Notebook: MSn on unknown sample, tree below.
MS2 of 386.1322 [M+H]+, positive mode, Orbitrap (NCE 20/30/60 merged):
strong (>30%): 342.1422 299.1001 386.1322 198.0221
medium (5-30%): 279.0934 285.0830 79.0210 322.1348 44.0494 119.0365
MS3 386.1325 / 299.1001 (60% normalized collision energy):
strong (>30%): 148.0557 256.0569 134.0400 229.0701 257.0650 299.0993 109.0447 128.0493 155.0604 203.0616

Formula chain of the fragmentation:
C20H18F2N3O3+, minus C3H5NO2 gives C17H13F2N2O+
- So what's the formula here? C20H17F2N3O3
- What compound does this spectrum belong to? Sarafloxacin
- SMILES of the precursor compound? O=C(O)c1cn(-c2ccc(F)cc2)c2cc(N3CCNCC3)c(F)cc2c1=O
